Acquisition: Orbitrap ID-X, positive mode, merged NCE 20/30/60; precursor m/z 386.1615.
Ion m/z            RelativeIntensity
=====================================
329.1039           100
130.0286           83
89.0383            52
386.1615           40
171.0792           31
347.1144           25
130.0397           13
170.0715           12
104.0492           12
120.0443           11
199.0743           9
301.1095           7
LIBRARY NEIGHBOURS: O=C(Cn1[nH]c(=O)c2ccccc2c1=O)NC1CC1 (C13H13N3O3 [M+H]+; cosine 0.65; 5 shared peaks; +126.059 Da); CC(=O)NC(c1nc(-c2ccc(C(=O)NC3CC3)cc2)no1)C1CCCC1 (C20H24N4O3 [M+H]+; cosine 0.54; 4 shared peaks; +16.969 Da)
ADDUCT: [M+H]+
NEUTRAL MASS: 385.1539
CANDIDATE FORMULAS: C22H19N5O2 (+0.9 ppm), C12H25F2N7OS2 (+3.2 ppm), C21H23NO6 (+4.4 ppm); 44 CHNOPSFCl formulas within 5 ppm
FORMULA: C22H19N5O2
PRECURSOR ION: C22H20N5O2+
FRAGMENTS: 329.1039 C19H13N4O2+; 130.0286 C8H4NO+; 89.0383 C7H5+
NAME: Acumapimod
SMILES: c1(C(=O)NC2CC2)ccc(C)c(-n2ncc(C(=O)c3cccc(C#N)c3)c2N)c1
